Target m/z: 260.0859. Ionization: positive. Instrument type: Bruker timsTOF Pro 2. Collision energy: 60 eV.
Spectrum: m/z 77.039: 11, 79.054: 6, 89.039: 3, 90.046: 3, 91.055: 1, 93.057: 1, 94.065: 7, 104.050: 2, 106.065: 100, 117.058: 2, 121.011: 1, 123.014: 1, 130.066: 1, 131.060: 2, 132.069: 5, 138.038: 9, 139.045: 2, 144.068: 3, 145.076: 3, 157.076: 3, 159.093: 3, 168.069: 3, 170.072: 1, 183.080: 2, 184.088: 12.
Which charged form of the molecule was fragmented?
[M+H]+
Mass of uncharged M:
259.0779
Which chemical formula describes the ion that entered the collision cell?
C13H14N3OS+
Q: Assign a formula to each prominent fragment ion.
138.038 C7H8NS+; 106.065 C7H8N+; 89.039 C7H5+; 77.039 C6H5+
Determine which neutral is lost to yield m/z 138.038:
C6H6N2O
Best-fit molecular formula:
C13H13N3OS
Annotation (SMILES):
CC(=O)Nc1ccc(Sc2ncccn2)cc1C
